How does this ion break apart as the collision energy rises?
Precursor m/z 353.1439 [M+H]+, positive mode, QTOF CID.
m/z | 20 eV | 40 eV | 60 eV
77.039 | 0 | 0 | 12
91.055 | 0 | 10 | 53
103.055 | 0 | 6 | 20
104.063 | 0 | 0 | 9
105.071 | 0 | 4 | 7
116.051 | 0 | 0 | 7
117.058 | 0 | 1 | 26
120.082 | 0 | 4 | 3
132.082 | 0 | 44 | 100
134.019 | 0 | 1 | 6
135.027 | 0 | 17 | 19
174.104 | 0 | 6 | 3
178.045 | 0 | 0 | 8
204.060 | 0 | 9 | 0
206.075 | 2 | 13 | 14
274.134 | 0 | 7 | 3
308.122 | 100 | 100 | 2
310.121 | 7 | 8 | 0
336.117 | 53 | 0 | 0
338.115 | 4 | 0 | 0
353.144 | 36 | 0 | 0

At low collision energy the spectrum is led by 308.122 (C18H18N3S+); at high energy, 132.082 (C9H10N+) takes over.
1. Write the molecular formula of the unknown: C19H20N4OS
2. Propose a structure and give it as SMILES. CCc1ccc(-c2nnc(SC(Cc3ccccc3)C(N)=O)[nH]2)cc1
